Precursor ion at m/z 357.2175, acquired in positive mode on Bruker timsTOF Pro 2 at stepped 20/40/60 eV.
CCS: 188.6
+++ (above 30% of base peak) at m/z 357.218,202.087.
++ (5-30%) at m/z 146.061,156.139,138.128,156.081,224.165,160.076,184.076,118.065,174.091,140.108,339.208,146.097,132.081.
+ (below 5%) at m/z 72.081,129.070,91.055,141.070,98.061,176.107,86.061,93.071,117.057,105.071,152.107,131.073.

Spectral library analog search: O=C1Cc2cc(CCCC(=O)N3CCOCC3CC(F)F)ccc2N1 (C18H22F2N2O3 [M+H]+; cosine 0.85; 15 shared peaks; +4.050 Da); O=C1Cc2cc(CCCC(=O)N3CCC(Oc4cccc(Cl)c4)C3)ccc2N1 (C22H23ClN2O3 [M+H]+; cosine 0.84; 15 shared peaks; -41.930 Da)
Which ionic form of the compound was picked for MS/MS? [M+H]+
Which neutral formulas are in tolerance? C21H28N2O3 (+0.6 ppm), C16H31F3N2OS (-2.0 ppm), C20H33ClO3 (-4.5 ppm), C12H33N6O2PS (-5.9 ppm), C19H25FN6 (-6.3 ppm); 40 CHNOPSFCl formulas within 10 ppm
Assigned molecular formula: C21H28N2O3
Determine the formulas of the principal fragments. 224.165 C13H22NO2+; 202.087 C12H12NO2+; 184.076 C12H10NO+; 160.076 C10H10NO+; 156.139 C9H18NO+; 156.081 C11H10N+; 146.061 C9H8NO+; 138.128 C9H16N+
What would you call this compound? 5-{4-[(4aR,7aR)-2,2-dimethyl-octahydrocyclopenta[b][1,4]oxazin-4-yl]-4-oxobutyl}-2,3-dihydro-1H-indol-2-one
Suggested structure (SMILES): CC1(C)CN(C(=O)CCCc2ccc3c(c2)CC(=O)N3)C2CCCC2O1
